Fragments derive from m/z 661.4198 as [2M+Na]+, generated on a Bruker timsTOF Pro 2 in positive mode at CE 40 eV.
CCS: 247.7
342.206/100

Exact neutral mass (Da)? 319.2147. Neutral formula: C19H29NO3.
